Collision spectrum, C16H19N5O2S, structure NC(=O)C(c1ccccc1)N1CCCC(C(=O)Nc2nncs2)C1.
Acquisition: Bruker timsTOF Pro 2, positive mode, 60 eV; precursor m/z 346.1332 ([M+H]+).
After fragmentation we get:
BIG PEAKS, 30-100%: 106.0654 79.0545 94.0653 91.0546
MID-SIZE PEAKS, 5-30%: 67.0544 84.0809 77.0390 200.1077 114.0132 107.0497 127.9913 172.1123 102.0124 134.0602
SMALL PEAKS, 0-5%: 65.0386 112.0754 104.0489 128.0627 105.0335 170.0968
CCS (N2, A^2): 177.4
